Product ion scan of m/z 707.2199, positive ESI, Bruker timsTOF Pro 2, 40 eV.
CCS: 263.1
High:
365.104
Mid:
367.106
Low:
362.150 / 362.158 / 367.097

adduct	[2M+Na]+
formula	C17H18N4O2S
precursor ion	C34H36N8NaO4S2+
fragments	365.104 C17H18N4NaO2S+
